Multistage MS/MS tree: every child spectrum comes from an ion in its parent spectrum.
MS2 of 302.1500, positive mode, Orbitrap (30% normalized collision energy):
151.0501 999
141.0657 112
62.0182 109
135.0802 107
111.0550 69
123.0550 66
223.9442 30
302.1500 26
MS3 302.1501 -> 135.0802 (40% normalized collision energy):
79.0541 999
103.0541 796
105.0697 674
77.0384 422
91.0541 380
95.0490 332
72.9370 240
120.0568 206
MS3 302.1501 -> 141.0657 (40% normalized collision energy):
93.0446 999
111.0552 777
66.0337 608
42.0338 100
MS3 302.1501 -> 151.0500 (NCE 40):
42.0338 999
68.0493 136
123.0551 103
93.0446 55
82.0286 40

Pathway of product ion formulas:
C16H20N3O3+ -(C7H9N3O2)-> C9H11O+
C16H20N3O3+ -(C9H13NO)-> C7H7N2O2+
Question: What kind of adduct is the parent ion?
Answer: [M+H]+
Question: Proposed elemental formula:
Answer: C16H19N3O3
Question: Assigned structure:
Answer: COc1ccc(CCNC(=O)Cn2cncc(C)c2=O)cc1
